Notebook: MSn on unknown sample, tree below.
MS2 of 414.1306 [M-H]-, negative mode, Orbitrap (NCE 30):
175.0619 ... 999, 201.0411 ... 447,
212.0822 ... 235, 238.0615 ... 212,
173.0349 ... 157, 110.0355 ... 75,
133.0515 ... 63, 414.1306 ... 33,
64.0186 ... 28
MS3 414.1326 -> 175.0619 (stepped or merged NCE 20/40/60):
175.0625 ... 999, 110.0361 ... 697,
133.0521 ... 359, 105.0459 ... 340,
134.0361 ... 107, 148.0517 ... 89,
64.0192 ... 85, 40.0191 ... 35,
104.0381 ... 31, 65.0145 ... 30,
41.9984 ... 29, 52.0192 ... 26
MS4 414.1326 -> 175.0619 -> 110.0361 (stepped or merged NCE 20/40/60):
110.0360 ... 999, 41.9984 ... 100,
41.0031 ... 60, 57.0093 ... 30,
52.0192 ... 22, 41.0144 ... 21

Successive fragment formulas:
C21H16N7O3- -(C13H9N3O2)-> C8H7N4O-
{"formula": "C21H17N7O3", "smiles": "Cc1c(C(=O)Nc2cccc(C(=O)Nc3ccncc3)c2)cnn1-c1ccc(=O)[nH]n1"}
